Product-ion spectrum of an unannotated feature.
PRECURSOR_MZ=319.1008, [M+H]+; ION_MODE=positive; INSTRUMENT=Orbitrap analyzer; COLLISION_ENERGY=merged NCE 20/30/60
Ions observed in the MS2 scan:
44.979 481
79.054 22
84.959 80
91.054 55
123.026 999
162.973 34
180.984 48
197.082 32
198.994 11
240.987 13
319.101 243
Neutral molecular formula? C18H14N4S. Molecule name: 6-(benzylthio)-3-phenyl-[1,2,4]triazolo[4,3-b]pyridazine. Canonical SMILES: c1ccc(CSc2ccc3nnc(-c4ccccc4)n3n2)cc1.
